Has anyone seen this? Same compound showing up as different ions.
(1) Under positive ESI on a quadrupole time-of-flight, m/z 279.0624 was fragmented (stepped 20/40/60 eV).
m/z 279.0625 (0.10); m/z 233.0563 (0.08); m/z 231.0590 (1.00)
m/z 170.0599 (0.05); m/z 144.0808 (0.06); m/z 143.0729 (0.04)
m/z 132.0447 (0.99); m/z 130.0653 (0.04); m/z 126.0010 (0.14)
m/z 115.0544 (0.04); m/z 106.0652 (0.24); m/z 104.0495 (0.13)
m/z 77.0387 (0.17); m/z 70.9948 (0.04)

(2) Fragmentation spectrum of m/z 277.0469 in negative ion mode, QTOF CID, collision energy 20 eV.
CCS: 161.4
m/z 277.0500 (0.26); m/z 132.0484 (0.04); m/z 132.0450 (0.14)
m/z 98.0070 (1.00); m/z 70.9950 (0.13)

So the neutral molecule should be 278.0551 from 279.0624 as [M+H]+, 278.0542 from 277.0469 as [M-H]-.
Question: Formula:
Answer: C13H14N2OS2
Question: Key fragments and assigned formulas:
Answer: from the [M+H]+ precursor, 231.0590 C12H11N2OS+, 132.0447 C8H6NO+, 126.0010 C5H4NOS+, 106.0652 C7H8N+, 77.0387 C6H5+
Question: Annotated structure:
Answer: O=C(Nc1ccccc1CSC)c1scnc1C
Question: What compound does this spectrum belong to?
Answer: 4-methyl-N-{2-[(methylsulfanyl)methyl]phenyl}-1,3-thiazole-5-carboxamide
